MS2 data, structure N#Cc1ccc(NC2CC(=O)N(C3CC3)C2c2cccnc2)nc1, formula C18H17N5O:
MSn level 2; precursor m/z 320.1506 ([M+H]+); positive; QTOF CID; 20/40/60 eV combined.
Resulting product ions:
# mass	Int.	label
201.103	100	C12H13N2O+
173.108	49	C11H13N2+
118.065	40	C8H8N+
320.151	32	C18H18N5O+
117.057	25	C8H7N+
145.076	20	C9H9N2+
91.054	17
144.069	13	C9H8N2+
221.082	12	C13H9N4+
103.029	9	C6H3N2+
120.056	5	C6H6N3+
92.050	5	C6H6N+
158.084	5	C10H10N2+
130.065	5	C9H8N+
157.077	4	C10H9N2+
146.084	4	C9H10N2+
80.050	3	C5H6N+
156.080	3	C11H10N+
130.040	3	C7H4N3+
